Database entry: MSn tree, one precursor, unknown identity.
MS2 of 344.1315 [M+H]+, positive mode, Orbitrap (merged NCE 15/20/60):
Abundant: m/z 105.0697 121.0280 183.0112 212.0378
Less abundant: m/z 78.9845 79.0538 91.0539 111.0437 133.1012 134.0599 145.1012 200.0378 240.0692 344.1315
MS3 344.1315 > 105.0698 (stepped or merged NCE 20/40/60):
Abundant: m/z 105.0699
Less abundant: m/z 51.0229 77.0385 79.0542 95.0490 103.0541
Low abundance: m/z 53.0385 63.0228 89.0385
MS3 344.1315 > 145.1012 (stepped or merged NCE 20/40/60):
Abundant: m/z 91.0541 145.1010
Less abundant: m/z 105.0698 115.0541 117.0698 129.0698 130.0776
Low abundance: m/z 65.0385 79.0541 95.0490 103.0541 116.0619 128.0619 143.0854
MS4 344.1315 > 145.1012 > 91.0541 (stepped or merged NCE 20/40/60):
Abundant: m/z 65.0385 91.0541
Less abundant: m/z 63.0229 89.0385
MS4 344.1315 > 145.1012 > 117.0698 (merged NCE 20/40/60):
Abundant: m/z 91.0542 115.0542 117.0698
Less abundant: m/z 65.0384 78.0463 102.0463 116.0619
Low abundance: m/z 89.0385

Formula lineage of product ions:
C19H22NO3S+ -(C8H9NO3S)-> C11H13+ -(C4H6)-> C7H7+
C19H22NO3S+ -(C8H9NO3S)-> C11H13+ -(C2H4)-> C9H9+
{"formula": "C19H21NO3S", "smiles": "CC1(C)CN(C(=O)c2ccc(S(C)(=O)=O)cc2)C1c1ccccc1"}
